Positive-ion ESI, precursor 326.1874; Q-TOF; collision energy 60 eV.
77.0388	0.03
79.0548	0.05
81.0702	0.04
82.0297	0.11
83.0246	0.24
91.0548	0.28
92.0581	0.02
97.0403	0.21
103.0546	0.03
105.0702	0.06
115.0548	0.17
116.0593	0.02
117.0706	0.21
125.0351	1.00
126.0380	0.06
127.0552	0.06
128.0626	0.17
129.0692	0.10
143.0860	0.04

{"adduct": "[M+H]+", "formula": "C19H23N3O2", "fragments": "125.0351 C5H5N2O2+, 117.0706 C9H9+, 97.0403 C4H5N2O+, 91.0548 C7H7+, 83.0246 C3H3N2O+", "diagnostic_ions": "91.0548 = benzyl/tropylium", "smiles": "C1CCCC2(C1)CN(C(=O)Cc1nnc(C)o1)C2c1ccccc1"}
